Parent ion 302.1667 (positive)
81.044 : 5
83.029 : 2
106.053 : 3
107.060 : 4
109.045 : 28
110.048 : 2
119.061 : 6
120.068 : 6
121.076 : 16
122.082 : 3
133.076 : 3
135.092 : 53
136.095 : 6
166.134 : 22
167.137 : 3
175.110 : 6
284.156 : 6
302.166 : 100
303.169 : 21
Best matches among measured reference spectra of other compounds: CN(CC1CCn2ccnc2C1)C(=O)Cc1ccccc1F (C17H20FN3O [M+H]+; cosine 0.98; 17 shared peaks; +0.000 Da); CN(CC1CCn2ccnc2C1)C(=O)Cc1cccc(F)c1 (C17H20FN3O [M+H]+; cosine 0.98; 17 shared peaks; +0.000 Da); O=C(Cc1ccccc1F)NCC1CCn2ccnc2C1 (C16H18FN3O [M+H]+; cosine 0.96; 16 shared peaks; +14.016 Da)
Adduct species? [M+H]+
Monoisotopic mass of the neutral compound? 301.1590
Candidate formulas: C19H24ClN (-1.0 ppm), C17H20FN3O (+1.3 ppm), C16H25ClFNO (-4.8 ppm); 21 CHNOPSFCl formulas within 10 ppm
Which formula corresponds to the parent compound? C17H20FN3O
Fragmentation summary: 166.134 C9H16N3+, 135.092 C8H11N2+, 121.076 C7H9N2+, 119.061 C7H7N2+, 109.045 C7H6F+
Diagnostic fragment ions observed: 109.045 = fluorobenzyl
Suggested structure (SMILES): CN(CC1CCn2ccnc2C1)C(=O)Cc1ccc(F)cc1
MS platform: Bruker timsTOF Pro 2
Which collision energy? 20/40/60 eV combined
Collision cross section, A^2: 164.2
